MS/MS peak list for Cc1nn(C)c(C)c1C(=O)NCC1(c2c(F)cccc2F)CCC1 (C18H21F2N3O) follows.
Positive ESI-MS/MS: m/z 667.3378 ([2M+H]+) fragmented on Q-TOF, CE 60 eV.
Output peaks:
+++ (> 30 %): 111.0920 [C6H11N2+], 334.1720 [C18H22F2N3O+]
++ (5–30 %): 127.0349 [C7H5F2+], 137.0704 [C7H9N2O+], 306.1410 [C16H18F2N3O+]
